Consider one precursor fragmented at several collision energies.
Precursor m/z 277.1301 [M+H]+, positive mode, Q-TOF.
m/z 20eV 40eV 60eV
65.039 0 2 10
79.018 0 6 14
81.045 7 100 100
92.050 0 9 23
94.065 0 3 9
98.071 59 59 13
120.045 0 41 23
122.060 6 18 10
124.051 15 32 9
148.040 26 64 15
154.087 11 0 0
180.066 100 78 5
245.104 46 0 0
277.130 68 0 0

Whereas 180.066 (C9H10NO3+) is the most intense fragment under gentle conditions, 81.045 (C4H5N2+) prevails under harsh ones.
Top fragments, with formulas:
245.104 C12H13N4O2+, 180.066 C9H10NO3+, 154.087 C8H12NO2+, 148.040 C8H6NO2+, 124.051 C5H6N3O+, 122.060 C7H8NO+, 120.045 C7H6NO+, 98.071 C4H8N3+
Predicted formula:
C13H16N4O3
What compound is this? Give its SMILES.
COC(=O)c1c(C)[nH]c(C(=O)Nc2c[nH]nc2C)c1C
